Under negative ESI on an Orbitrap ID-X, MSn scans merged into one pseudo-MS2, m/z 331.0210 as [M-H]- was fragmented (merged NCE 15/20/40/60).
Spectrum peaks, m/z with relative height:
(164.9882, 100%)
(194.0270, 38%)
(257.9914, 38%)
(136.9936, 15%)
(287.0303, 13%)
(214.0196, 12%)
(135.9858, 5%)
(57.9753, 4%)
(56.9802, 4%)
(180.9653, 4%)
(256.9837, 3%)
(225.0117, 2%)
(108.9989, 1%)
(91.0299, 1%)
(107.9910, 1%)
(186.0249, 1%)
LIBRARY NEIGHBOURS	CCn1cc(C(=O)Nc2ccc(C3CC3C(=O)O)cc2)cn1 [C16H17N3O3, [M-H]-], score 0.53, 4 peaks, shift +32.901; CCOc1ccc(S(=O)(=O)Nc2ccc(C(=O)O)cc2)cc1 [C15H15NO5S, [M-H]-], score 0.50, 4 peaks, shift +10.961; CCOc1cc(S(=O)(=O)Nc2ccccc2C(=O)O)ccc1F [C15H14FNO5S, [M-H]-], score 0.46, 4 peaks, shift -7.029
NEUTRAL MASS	332.0289
FORMULA	C15H12N2O3S2
FRAGMENTS	287.0303 C14H11N2OS2-, 257.9914 C12H6N2OS2-, 180.9653 C7H3NOS2-, 136.9936 C6H3NOS-, 135.9858 C6H2NOS-
SMILES	c1ccnc(Sc2nc3ccc(OCC)cc3s2)c1C(=O)O
NAME	2-[(6-ethoxy-1,3-benzothiazol-2-yl)sulfanyl]nicotinic acid
